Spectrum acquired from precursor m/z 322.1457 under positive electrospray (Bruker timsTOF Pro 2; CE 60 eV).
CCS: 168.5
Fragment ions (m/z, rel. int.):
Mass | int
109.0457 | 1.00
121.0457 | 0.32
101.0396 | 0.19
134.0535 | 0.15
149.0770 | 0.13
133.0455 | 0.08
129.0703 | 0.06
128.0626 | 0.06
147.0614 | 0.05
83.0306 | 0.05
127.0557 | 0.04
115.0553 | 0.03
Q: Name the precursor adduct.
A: [M+H]+
Q: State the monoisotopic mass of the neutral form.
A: 321.1376
Q: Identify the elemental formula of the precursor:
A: C17H21FNO4+
Q: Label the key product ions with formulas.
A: 149.0770 C10H10F+; 147.0614 C10H8F+; 134.0535 C9H7F+; 133.0455 C9H6F+; 129.0703 C10H9+; 121.0457 C8H6F+; 109.0457 C7H6F+
Q: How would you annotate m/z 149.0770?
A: C10H10F+
Q: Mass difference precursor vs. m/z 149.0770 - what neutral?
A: C7H11NO4
Q: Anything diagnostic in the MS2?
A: 109.0457 = fluorobenzyl
Q: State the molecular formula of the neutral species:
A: C17H20FNO4
Q: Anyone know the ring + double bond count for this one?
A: 8
Q: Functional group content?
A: carboxylic acid, amide, benzene ring, morpholine, aryl fluoride
Q: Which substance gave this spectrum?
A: 2-{4-[1-(3-fluorophenyl)cyclobutanecarbonyl]morpholin-2-yl}acetic acid
Q: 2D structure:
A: O=C(O)CC1CN(C(=O)C2(c3cccc(F)c3)CCC2)CCO1
